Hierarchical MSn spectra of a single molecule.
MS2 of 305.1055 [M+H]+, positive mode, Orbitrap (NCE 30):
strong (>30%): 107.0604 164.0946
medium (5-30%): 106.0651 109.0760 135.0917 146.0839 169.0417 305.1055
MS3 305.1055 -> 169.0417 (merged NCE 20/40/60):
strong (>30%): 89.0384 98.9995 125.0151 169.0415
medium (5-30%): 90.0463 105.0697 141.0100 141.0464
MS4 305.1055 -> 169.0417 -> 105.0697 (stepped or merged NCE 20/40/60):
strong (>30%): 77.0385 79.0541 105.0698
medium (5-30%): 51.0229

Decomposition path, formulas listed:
C16H18ClN2O2+ -(C7H8N2O)-> C9H10ClO+ -(CHClO)-> C8H9+
Anyone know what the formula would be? C16H17ClN2O2. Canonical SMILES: Cc1cc(Cl)ccc1OC(C)C(=O)NCc1ccccn1. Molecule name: 2-(4-chloro-2-methylphenoxy)-N-(pyridin-2-ylmethyl)propanamide.
